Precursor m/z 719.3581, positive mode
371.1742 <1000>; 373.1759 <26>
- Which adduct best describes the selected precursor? [2M+Na]+
- Proposed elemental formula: C19H25FN2O3
- MS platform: Bruker timsTOF Pro 2
- CE: 40 eV
- Collision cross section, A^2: 257.3
